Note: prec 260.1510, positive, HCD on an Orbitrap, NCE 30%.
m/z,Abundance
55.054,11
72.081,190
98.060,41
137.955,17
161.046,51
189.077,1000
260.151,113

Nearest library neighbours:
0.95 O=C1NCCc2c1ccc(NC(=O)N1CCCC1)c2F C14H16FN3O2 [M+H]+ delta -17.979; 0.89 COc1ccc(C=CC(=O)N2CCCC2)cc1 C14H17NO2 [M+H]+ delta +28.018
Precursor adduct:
[M+H]+
Composition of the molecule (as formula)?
C13H17N5O
Precursor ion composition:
C13H18N5O+
Output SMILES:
n1(CC)cc(-c2[nH]ncc2C(=O)N2CCCC2)cn1
